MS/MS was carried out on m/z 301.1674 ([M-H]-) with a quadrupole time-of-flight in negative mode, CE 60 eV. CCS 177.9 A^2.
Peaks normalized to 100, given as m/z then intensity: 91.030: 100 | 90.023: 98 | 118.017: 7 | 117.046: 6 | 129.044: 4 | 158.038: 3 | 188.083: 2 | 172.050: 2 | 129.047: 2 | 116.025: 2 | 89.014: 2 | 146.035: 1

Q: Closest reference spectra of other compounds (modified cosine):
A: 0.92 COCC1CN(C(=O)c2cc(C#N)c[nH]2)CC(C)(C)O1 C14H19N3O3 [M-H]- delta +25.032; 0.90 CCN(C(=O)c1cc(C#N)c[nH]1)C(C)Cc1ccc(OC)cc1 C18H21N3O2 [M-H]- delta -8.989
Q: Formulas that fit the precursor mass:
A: C8H24ClFN8O (+0.4 ppm), C16H22N4O2 (+1.3 ppm), C16H30OS2 (+2.9 ppm), C15H26O6 (+5.8 ppm), C14H21F3N4 (+9.4 ppm); 16 CHNOPSFCl formulas within 10 ppm
Q: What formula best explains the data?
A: C16H22N4O2
Q: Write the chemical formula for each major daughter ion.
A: 158.038 C8H4N3O-, 118.017 C6H2N2O-, 91.030 C5H3N2-, 90.023 C5H2N2-
Q: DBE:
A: 8
Q: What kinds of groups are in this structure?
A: amide, tertiary amine, nitrile, morpholine
Q: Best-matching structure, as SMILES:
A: CN1CCOC(CN(CC2CC2)C(=O)c2cc(C#N)c[nH]2)C1
